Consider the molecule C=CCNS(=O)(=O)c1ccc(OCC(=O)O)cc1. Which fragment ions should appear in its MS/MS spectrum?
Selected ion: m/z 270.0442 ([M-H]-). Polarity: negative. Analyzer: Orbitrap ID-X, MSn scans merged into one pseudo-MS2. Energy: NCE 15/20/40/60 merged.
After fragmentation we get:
<peaks>
<pt moz="63.9623" intensity="0.07" annotation="O2S-"/>
<pt moz="64.9702" intensity="0.05" annotation="HO2S-"/>
<pt moz="65.0396" intensity="0.08" annotation="C5H5-"/>
<pt moz="92.0268" intensity="0.60" annotation="C6H4O-"/>
<pt moz="93.0345" intensity="1.00" annotation="C6H5O-"/>
<pt moz="107.0377" intensity="0.28"/>
<pt moz="108.0217" intensity="0.37"/>
<pt moz="155.9888" intensity="0.11" annotation="C6H4O3S-"/>
<pt moz="170.9997" intensity="0.11" annotation="C6H5NO3S-"/>
<pt moz="212.0385" intensity="0.90" annotation="C9H10NO3S-"/>
<pt moz="270.0440" intensity="0.03" annotation="C11H12NO5S-"/>
</peaks>
